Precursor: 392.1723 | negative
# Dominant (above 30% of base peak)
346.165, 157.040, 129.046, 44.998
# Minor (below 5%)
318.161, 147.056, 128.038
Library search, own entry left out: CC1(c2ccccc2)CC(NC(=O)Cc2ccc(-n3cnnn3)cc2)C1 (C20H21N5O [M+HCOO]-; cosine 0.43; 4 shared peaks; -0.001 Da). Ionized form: [M+HCOO]-. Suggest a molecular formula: C20H21N5O. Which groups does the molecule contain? amide, benzene ring. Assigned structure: CCC1c2ccccc2CCN1C(=O)Cc1ccc(-n2cnnn2)cc1. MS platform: Orbitrap ID-X, MSn scans merged into one pseudo-MS2. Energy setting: NCE 15/20/40/60 merged.
